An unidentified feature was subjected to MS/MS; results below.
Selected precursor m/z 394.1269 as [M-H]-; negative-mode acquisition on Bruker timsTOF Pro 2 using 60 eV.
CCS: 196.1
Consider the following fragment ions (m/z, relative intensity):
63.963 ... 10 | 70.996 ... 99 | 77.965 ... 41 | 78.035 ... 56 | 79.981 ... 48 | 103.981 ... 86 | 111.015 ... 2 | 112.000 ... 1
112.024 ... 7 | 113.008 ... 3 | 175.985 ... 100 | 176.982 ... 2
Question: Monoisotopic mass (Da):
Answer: 395.1337
Question: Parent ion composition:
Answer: C18H24N3O3S2-
Question: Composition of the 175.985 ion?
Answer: C5H6NO2S2-
Question: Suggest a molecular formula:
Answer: C18H25N3O3S2
Question: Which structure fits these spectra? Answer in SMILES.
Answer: c1(C)cc(S(N)(=O)=O)sc1C(=O)NCC(c1ccc(CC)cc1)N(C)C
